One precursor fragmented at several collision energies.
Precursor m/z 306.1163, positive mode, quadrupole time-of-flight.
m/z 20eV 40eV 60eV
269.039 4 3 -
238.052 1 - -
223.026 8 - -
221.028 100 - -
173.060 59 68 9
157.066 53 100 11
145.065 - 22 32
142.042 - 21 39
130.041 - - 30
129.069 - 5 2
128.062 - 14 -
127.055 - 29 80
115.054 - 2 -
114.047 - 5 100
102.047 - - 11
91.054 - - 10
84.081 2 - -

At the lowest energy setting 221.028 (C11H9O3S+) is the base peak; at the highest, 114.047 (C9H6+) is.
ADDUCT: [M+H]+
FRAGMENTS: 221.028 C11H9O3S+, 157.066 C11H9O+, 145.065 C10H9O+, 142.042 C10H6O+, 128.062 C10H8+, 127.055 C10H7+, 114.047 C9H6+
FORMULA: C16H19NO3S
SMILES: COc1ccc(S(=O)(=O)NC2CCCC2)c2ccccc12
